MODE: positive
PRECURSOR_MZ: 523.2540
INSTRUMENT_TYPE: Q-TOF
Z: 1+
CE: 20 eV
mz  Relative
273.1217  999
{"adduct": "[2M+Na]+", "formula": "C13H18N2O3", "fragments": "273.1217 C13H18N2NaO3+", "rdbe": "6"}
